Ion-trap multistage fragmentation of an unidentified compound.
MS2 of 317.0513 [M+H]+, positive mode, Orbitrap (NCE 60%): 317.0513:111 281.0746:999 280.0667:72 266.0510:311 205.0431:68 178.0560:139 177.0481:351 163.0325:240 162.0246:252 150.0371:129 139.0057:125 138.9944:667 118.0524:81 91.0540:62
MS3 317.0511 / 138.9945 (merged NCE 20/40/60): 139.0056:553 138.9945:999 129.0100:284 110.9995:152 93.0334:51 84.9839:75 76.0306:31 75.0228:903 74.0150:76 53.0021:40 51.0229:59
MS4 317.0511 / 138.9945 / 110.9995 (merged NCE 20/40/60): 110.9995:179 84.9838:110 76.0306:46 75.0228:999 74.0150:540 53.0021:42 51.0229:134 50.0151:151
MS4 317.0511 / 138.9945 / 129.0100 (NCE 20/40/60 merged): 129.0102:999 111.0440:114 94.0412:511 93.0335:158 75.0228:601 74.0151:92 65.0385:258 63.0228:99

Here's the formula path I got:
C16H14ClN2OS+, minus C9H10N2S gives C7H4ClO+, minus CO gives C6H4Cl+
Formula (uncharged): C16H13ClN2OS
SMILES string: Cc1cc(C)c2c(N)c(C(=O)c3cccc(Cl)c3)sc2n1
Q: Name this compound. (3-amino-4,6-dimethylthieno[2,3-b]pyridin-2-yl)(3-chlorophenyl)methanone
